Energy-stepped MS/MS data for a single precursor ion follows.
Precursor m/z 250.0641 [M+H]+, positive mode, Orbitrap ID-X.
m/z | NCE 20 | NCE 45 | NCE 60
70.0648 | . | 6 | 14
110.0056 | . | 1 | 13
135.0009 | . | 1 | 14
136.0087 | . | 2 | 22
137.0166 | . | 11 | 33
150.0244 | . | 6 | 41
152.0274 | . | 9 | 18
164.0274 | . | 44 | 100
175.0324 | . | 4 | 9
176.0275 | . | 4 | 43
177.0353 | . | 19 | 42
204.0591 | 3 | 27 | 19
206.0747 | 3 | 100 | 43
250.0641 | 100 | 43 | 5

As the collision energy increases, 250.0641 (C11H12N3O2S+) gives way to 164.0274 (C7H6N3S+) as the dominant ion.
Q: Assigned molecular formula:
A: C11H11N3O2S
Q: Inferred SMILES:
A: C1CC(C(=O)O)N(c2ncnc3sccc23)C1
